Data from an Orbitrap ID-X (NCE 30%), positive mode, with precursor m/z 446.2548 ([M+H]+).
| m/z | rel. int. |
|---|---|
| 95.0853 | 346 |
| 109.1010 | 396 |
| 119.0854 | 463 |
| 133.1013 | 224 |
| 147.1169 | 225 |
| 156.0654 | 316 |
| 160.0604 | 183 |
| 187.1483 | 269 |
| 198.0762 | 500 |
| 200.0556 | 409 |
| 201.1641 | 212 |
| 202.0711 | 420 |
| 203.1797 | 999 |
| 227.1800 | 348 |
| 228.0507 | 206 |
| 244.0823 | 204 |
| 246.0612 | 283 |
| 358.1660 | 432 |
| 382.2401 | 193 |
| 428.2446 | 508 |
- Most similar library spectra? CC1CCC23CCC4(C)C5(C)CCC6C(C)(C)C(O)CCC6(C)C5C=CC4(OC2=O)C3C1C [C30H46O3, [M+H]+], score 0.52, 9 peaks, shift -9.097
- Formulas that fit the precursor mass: C21H31F4N5O (+2.4 ppm), C25H35NO6 (+2.4 ppm), C16H40N5O5PS (-2.8 ppm), C22H40Cl2F3N (-3.3 ppm); 46 CHNOPSFCl formulas within 5 ppm
- What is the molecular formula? C25H35NO6
- Determine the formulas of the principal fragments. 428.2446 C25H34NO5+, 203.1797 C15H23+, 198.0762 C9H12NO4+
- Which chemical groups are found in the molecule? carboxylic acid; lactam; ketone; alcohol
- Output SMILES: C1C(C)CC2C=CC(C(C)=CC)C(C(O)=C3C(=O)NC(CC(C)(O)C(=O)O)C3=O)C2C1C
- Found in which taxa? Chaetomium globosum
